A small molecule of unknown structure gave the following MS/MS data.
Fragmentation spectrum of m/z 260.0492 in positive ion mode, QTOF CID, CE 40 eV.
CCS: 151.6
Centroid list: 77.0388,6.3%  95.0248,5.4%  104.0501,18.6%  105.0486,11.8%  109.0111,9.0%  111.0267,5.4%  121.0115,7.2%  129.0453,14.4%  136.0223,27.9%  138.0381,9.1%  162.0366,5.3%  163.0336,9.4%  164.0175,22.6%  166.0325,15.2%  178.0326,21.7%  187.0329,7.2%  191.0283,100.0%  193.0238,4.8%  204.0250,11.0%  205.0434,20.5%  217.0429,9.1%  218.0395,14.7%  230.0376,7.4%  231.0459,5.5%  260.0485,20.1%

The [M+H]+ assignment implies a neutral mass of 260.0492 - 1.0073 = 259.0419 Da.
30 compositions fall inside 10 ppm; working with C12H9N3O2S (+1.5 ppm; RDBE 10).
Given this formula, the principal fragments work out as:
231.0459 C11H9N3OS+, loss of CHO
230.0376 C11H8N3OS+, loss of formaldehyde (CH2O)
218.0395 C10H8N3OS+, loss of C2H2O
204.0250 C9H6N3OS+, loss of C3H4O
191.0283 C9H7N2OS+, loss of C3H3NO
163.0336 C8H7N2S+, loss of C4H3NO2
Substructure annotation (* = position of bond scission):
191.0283 *c1nc2sc3c(c2c(=O)[nH]1)CCC3
Structure: O=c1[nH]c(-c2ccon2)nc2sc3c(c12)CCC3 (C12H9N3O2S).
